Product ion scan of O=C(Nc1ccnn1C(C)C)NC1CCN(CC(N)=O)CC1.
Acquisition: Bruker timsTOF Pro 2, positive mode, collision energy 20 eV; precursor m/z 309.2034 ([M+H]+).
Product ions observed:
158.129	100	C7H16N3O+
152.082	48	C7H10N3O+
184.109	32	C8H14N3O2+
141.103	23	C7H13N2O+
126.103	9	C6H12N3+
110.035	9	C4H4N3O+
309.204	9	C14H25N6O2+
139.087	5	C7H11N2O+
CCS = 177.0
